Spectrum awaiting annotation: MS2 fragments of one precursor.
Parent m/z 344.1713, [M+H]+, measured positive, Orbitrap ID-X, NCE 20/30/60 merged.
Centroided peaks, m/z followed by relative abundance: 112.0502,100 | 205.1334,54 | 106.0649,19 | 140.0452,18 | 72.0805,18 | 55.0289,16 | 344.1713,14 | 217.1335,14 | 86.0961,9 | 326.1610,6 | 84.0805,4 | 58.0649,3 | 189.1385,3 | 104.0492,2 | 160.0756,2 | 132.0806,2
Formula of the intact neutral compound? C17H21N5O3
Structure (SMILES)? CCN(C(=O)Cn1ncn(C)c1=O)C1CCN(c2ccccc2)C1=O
